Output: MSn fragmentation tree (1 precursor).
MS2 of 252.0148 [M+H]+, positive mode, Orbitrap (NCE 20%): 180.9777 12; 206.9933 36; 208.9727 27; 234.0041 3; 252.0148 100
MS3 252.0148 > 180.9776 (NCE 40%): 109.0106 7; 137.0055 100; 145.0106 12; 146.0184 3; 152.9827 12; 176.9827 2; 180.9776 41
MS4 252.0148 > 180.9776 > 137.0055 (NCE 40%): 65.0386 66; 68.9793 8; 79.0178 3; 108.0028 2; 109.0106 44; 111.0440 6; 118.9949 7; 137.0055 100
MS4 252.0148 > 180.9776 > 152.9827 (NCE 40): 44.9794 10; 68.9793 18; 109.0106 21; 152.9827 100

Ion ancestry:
C11H10NO2S2+ -(C3H5NO)-> C8H5OS2+ -(CS)-> C7H5OS+
C11H10NO2S2+ -(C3H5NO)-> C8H5OS2+ -(CO)-> C7H5S2+
1. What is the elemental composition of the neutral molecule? C11H9NO2S2
2. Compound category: Benzothiophenes / 1-benzothiophenes
3. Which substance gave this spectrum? kb NB 142-70
4. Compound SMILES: O=C1NCCSc2c1sc1ccc(O)cc21
